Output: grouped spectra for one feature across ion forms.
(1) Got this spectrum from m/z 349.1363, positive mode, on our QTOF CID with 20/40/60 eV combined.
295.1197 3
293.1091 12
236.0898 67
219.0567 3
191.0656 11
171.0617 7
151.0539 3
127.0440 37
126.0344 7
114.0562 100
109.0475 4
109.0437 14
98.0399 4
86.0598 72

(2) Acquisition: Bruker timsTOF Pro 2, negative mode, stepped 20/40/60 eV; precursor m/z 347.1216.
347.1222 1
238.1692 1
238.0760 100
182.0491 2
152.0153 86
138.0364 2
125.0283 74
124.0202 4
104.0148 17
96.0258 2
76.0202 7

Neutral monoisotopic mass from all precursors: 348.1290 from 349.1363 as [M+H]+, 348.1289 from 347.1216 as [M-H]-.
FORMULA	C18H18F2N2O3
FRAGMENTS	from the [M-H]- precursor, 238.0760 C11H11FN2O3-; 152.0153 C7H3FNO2-; 125.0283 C6H4FNO-; 124.0202 C6H3FNO-
SMILES	c1(COc2ccc(NC(=O)CNC(=O)CC)cc2F)cccc(F)c1
